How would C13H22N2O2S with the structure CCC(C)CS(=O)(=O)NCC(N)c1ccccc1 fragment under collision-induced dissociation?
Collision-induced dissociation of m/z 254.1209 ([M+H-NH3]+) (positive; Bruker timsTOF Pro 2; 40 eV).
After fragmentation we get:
tall [> 30 %] | 103.0544 [C8H7+], 120.0811 [C8H10N+]
medium [5–30 %] | 77.0385 [C6H5+], 91.0544 [C7H7+], 93.0699 [C7H9+]
short [≤ 5 %] | 118.0668 [C8H8N+]
